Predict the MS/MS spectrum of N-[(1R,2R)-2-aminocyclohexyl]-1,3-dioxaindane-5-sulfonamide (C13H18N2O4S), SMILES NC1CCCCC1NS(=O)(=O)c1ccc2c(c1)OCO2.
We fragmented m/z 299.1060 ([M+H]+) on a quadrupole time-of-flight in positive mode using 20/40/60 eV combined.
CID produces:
mzs: [77.039, 79.055, 81.071, 96.081, 98.097, 107.013, 121.029, 137.024, 168.996, 184.991, 202.017, 214.017, 282.080, 299.107]
intensities: [2, 8, 26, 2, 39, 2, 65, 19, 9, 57, 25, 4, 57, 100]
annotation: ["C6H5+", "C6H7+", "C6H9+", "C6H10N+", "C6H12N+", "C6H3O2+", "C7H5O2+", null, "C7H5O3S+", "C7H5O4S+", "C7H8NO4S+", "C8H8NO4S+", "C13H16NO4S+", "C13H19N2O4S+"]
